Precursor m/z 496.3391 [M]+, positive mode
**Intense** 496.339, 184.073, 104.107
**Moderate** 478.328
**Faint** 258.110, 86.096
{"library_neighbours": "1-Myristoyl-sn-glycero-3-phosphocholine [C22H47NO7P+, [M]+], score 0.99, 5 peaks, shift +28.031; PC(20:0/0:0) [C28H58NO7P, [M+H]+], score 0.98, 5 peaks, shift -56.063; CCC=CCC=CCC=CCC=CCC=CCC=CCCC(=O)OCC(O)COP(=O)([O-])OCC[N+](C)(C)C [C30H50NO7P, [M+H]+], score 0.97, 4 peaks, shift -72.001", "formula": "C24H51NO7P+", "class": "Lipids and lipid-like molecules > Glycerophospholipids > Glycerophosphocholines", "smiles": "CCCCCCCCCCCCCCCC(=O)OCC(O)COP(=O)(O)OCC[N+](C)(C)C", "instrument": "Orbitrap ID-X", "collision_energy": "NCE 20"}
